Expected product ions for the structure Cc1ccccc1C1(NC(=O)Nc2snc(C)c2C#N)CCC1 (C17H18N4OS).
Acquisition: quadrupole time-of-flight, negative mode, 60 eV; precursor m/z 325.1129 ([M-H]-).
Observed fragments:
peak_list = [(65.0137,69.3),(90.0089,23.2),(106.0399,12.9),(138.0133,100.0,"C5H4N3S-")]
Collision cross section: 192.7
